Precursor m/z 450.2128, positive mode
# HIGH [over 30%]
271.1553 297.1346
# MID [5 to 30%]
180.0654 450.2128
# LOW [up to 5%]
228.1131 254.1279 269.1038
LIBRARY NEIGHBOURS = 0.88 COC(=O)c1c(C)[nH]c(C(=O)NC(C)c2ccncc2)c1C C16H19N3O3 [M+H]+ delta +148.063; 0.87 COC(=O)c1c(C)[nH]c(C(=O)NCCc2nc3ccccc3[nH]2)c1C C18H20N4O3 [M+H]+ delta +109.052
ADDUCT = [M+H]+
CANDIDATE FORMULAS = C24H35NO3S2 (-0.7 ppm), C24H27N5O4 (-1.7 ppm), C15H29FN9O4P (-2.0 ppm), C13H29F2N7O8 (+2.1 ppm), C20H36Cl2F3NO2 (-4.4 ppm); 72 CHNOPSFCl formulas within 5 ppm
FORMULA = C24H27N5O4
GROUPS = methoxy, urea, benzene ring, piperazine
SMILES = COc1ccc(-c2ccc(N3CCN(C(=O)Nc4cc(OC)cc(OC)c4)CC3)nn2)cc1
INSTRUMENT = Orbitrap ID-X
COLLISION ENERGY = NCE 30
